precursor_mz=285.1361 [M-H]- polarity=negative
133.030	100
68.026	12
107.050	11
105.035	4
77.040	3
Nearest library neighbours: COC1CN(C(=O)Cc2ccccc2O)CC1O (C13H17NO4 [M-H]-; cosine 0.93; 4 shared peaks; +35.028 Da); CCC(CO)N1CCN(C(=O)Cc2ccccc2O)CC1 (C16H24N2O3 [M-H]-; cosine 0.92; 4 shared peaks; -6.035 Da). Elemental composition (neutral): C15H18N4O2. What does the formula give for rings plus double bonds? 9. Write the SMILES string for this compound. O=C(Cc1ccccc1O)N1CCCC1Cn1ccnn1. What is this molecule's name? 2-(2-hydroxyphenyl)-1-[(2S)-2-[(1H-1,2,3-triazol-1-yl)methyl]pyrrolidin-1-yl]ethan-1-one. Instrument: Bruker timsTOF Pro 2. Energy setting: 40 eV. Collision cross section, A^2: 173.6.
